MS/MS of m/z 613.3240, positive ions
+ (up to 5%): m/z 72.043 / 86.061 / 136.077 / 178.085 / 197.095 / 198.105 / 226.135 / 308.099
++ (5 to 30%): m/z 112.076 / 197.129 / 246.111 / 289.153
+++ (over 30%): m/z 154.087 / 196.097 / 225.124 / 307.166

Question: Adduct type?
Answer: [2M+H]+
Question: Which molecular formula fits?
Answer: C16H22N2O4
Question: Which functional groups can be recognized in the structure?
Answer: amide; lactam; morpholine; furan
Question: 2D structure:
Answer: O=C1CCCCC(CC(=O)N2CCOC(c3ccco3)C2)N1
Question: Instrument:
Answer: Bruker timsTOF Pro 2
Question: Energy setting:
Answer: 40 eV
Question: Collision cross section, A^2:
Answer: 233.7
